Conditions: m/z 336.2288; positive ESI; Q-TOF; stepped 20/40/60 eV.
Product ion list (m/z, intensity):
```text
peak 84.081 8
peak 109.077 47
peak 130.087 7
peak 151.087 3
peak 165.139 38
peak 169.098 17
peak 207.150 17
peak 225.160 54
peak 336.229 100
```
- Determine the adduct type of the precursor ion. [M+H]+
- Identify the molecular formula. C18H29N3O3
- Compound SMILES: Cc1nn(CC(C)C)c(C)c1CCC(=O)N1CCCCC1C(=O)O
